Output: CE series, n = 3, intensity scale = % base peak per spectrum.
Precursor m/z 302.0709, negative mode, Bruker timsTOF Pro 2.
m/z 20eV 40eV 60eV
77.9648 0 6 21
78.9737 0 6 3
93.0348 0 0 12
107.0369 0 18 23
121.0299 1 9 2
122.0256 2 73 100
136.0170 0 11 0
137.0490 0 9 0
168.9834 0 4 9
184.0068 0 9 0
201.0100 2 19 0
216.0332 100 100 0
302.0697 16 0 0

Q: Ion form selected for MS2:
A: [M-H]-
Q: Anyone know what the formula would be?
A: C12H17NO6S
Q: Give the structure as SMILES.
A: COc1ccc(S(=O)(=O)NCC(C)C(=O)O)c(OC)c1
